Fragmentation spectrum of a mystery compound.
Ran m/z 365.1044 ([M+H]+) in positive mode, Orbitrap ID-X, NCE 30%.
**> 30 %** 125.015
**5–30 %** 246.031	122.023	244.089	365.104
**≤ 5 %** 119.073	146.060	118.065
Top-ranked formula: C21H17ClN2O2. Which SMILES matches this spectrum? O=C(c1ccc(=O)n(Cc2ccccc2Cl)c1)N1CCc2ccccc21.
